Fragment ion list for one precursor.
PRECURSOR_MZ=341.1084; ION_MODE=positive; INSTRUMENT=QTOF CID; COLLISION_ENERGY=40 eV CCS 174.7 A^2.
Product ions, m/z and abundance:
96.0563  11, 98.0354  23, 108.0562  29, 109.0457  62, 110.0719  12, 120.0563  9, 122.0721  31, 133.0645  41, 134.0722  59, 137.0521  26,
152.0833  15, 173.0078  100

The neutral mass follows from [M+H]+ as 341.1084 - 1.0073 = 340.1011 Da.
Accurate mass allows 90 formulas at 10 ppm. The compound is C14H17FN4O3S (+1.7 ppm, 8 rings plus double bonds).
Subformula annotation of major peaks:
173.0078 C7H6FO2S+, loss of C7H12N4O
109.0457 C7H6F+, loss of C7H12N4O3S; fluorobenzyl
108.0562 C5H6N3+, loss of C9H12FNO3S
98.0354 C3H4N3O+, loss of C11H14FNO2S
Likely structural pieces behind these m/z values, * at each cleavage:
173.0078 *S(=O)(=O)c1cccc(C)c1F
109.0457 *c1cccc(C)c1F
108.0562 *CCC(*)c1ncn[nH]1
98.0354 *OC(*)c1ncn[nH]1
Annotated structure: 2-fluoro-3-methyl-N-{[(2R,5S)-5-(1H-1,2,4-triazol-5-yl)oxolan-2-yl]methyl}benzene-1-sulfonamide (C14H17FN4O3S), Cc1cccc(S(=O)(=O)NCC2CCC(c3ncn[nH]3)O2)c1F
